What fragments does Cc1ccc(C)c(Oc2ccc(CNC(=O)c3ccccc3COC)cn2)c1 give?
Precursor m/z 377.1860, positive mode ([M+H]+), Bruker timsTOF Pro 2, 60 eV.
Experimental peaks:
MODERATE [5-30%]: 132.0814 [C9H10N+]; 142.0760; 212.1070 [C14H14NO+]
MAJOR [>30%]: 77.0388 [C6H5+]; 79.0545 [C6H7+]; 91.0549 [C7H7+]; 103.0548 [C8H7+]; 105.0706 [C8H9+]; 119.0500 [C8H7O+]; 154.0657 [C11H8N+]; 168.0817 [C12H10N+]; 169.0888 [C12H11N+]; 182.0606 [C12H8NO+]; 184.1121 [C13H14N+]; 196.0760 [C13H10NO+]; 197.0834 [C13H11NO+]
CCS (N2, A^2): 197.6
